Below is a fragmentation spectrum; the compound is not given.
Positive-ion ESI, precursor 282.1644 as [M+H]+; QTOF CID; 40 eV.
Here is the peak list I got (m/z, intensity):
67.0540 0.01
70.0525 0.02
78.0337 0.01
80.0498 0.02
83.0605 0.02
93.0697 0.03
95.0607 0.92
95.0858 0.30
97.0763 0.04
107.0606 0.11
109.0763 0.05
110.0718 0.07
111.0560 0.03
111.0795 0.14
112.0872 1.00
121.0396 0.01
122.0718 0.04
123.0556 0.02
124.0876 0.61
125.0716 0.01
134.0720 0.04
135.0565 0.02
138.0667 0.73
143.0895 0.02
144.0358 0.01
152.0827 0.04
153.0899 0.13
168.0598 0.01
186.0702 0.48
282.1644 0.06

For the [M+H]+ case the neutral comes to 282.1644 - 1.0073 = 281.1571 Da.
Only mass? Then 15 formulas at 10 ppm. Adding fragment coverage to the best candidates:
C11H24FN3O2S -0.7 ppm, 32%
C9H18F3N7 -1.6 ppm, 65%
C14H23N3OS +3.3 ppm, 98%
C7H20FN9S +8.8 ppm, 65%
Best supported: C14H23N3OS, mass error +3.3 ppm, RDBE 5.
Fragment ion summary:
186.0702 C7H12N3OS+, loss of C7H12
153.0899 C7H11N3O+, loss of C7H13S
152.0827 C7H10N3O+, loss of C7H14S
138.0667 C6H8N3O+, loss of C8H16S
124.0876 C6H10N3+, loss of C8H14OS
112.0872 C5H10N3+, loss of C9H14OS
110.0718 C5H8N3+, loss of C9H16OS
95.0858 C7H11+, loss of C7H13N3OS
95.0607 C5H7N2+, loss of C9H17NOS
Substructures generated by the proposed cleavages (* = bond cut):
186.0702 *SCC(=O)Nc1c(C)n[nH]c1C
153.0899 *CC(=O)Nc1c(C)n[nH]c1C
152.0827 *CC(=O)Nc1c(C)n[nH]c1C
138.0667 *C(=O)Nc1c(C)n[nH]c1C
The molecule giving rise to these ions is Cc1n[nH]c(C)c1NC(=O)CSCC1CCCCC1 (C14H23N3OS).
